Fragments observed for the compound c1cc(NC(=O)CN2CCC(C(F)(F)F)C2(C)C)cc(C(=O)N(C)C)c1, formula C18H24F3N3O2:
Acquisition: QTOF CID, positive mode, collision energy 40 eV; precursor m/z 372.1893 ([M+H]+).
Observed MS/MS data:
s (30-100%)	180.100 [C8H13F3N+], 160.094 [C8H12F2N+]
m (5-30%)	165.103 [C9H13N2O+], 140.088 [C8H11FN+], 120.045 [C7H6NO+]
w (0-5%)	111.061 [C7H8F+], 120.081 [C8H10N+]
CCS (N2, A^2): 185.2
